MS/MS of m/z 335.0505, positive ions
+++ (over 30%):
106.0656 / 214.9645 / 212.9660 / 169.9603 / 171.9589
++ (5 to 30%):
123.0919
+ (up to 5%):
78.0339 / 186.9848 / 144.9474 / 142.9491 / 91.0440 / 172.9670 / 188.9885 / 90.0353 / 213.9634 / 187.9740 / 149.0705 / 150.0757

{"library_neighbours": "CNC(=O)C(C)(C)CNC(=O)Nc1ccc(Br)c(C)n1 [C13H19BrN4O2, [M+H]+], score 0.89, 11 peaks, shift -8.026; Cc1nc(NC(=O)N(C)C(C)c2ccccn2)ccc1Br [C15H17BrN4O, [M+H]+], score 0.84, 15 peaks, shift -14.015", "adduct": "[M+H]+", "formula": "C14H15BrN4O", "fragments": "212.9660 C7H6BrN2O+; 169.9603 C6H5BrN+; 123.0919 C7H11N2+; 106.0656 C7H8N+; 78.0339 C5H4N+", "rdbe": "9", "name": "3-(5-bromo-6-methylpyridin-2-yl)-1-[1-(pyridin-2-yl)ethyl]urea", "smiles": "Cc1nc(NC(=O)NC(C)c2ccccn2)ccc1Br", "instrument": "Bruker timsTOF Pro 2", "collision_energy": "40 eV", "ccs": "167.7"}
